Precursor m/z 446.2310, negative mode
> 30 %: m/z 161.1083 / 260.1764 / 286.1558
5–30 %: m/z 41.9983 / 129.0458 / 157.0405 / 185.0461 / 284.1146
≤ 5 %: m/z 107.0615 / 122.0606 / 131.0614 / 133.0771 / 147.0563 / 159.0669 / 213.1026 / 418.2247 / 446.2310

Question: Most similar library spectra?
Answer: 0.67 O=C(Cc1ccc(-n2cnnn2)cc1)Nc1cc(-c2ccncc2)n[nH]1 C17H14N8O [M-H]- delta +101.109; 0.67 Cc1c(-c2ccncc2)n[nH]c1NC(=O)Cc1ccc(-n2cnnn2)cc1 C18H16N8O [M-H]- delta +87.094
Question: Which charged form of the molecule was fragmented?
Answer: [M-H]-
Question: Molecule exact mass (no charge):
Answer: 447.2383
Question: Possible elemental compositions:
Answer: C24H29N7O2 (0.0 ppm), C26H32F3NO2 (-0.5 ppm), C19H37F3NO5P (+4.8 ppm); 61 CHNOPSFCl formulas within 5 ppm
Question: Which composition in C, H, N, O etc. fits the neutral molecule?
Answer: C24H29N7O2
Question: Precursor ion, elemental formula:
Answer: C24H28N7O2-
Question: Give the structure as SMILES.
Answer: CCCC(NC(=O)Cc1ccc(-n2cnnn2)cc1)C(=O)Nc1cccc(N2CCCC2)c1
Question: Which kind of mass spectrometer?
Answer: Orbitrap ID-X, MSn scans merged into one pseudo-MS2
Question: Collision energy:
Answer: NCE 20/30/40/60 merged
